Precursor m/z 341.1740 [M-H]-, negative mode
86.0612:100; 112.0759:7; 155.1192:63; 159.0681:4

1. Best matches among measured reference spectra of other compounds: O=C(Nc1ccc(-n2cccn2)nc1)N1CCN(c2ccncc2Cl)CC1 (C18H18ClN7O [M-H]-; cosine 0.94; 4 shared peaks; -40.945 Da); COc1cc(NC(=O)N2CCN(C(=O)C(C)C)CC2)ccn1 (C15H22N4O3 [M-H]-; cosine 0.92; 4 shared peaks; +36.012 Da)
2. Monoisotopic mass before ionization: 342.1804
3. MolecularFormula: C17H22N6O2
4. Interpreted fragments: 159.0681 C8H7N4-; 155.1192 C8H15N2O-; 112.0759 C6H10NO-; 86.0612 C4H8NO-
5. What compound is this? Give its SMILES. C1(C(=O)NCC)CCCN(C(=O)Nc2ccc(-n3cccn3)nc2)C1
6. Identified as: N3-ethyl-N1-[6-(1H-pyrazol-1-yl)pyridin-3-yl]piperidine-1,3-dicarboxamide
7. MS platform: Bruker timsTOF Pro 2
8. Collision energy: 60 eV
9. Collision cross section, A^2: 197.1
